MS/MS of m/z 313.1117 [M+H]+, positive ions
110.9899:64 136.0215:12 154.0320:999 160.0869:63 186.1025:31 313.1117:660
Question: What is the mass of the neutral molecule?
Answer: 312.1045
Question: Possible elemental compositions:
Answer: C16H16N4OS (-0.2 ppm), C11H16F4N4S (+4.0 ppm), C18H17ClN2O (+4.8 ppm); 25 CHNOPSFCl formulas within 5 ppm
Question: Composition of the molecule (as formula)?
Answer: C16H16N4OS
Question: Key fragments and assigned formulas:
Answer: 160.0869 C9H10N3+; 154.0320 C7H8NOS+; 110.9899 C5H3OS+
Question: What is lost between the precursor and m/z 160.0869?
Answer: C7H7NOS
Question: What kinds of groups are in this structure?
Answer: amide, pyridine, thiophene, pyrazole
Question: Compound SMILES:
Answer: Cc1cc(-c2cccnc2)nn1CCNC(=O)c1ccsc1
Question: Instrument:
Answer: Orbitrap ID-X
Question: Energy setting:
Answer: NCE 20%
